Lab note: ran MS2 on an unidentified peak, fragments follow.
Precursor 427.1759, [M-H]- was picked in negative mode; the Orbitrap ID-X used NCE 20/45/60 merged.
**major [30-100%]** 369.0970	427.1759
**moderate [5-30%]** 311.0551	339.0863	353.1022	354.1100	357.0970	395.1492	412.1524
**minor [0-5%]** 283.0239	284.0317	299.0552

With [M-H]- as the ion type, we get M = 427.1759 + 1.0073 = 428.1832.
With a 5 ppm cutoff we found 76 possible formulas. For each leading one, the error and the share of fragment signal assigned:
C12H29ClN10O3S -0.4 ppm, 96%
C16H29F5O7 -0.4 ppm, 97%
C24H28O7 -0.8 ppm, 100%
C20H24F4N4O2 -0.8 ppm, 97%
C19H25N8O2P -1.5 ppm, 94%
Result: C24H28O7 explains the most MS/MS signal at -0.8 ppm, RDBE 11.
Subformula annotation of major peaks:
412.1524 C23H24O7-, loss of a methyl radical (CH3)
395.1492 C23H23O6-, loss of methanol (CH4O)
357.0970 C19H17O7-, loss of C5H10
354.1100 C20H18O6-, loss of C4H9O
353.1022 C20H17O6-, loss of C4H10O
339.0863 C19H15O6-, loss of C5H12O
311.0551 C17H11O6-, loss of C7H16O
299.0552 C16H11O6-, loss of C8H16O
284.0317 C15H8O6-, loss of C9H19O
Possible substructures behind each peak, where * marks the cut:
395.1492 *c1c(O)cc2oc3cc(O)c(CCC(C)(C)O)c(O)c3c(=O)c2c1CC=C(C)C
357.0970 *c1c(OC)c(O)cc2oc3cc(O)c(CCC(C)(C)O)c(O)c3c(=O)c12
354.1100 *Cc1c(O)cc2oc3cc(O)c(OC)c(CC=C(C)C)c3c(=O)c2c1O
353.1022 *Cc1c(O)cc2oc3cc(O)c(OC)c(CC=C(C)C)c3c(=O)c2c1O
Which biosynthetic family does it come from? Shikimates and Phenylpropanoids / Xanthones
Known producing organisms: Garcinia dulcis, Garcinia cowa
Answer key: Cratoxylone (C24H28O7); SMILES COc1c(O)cc2oc3cc(O)c(CCC(C)(C)O)c(O)c3c(=O)c2c1CC=C(C)C
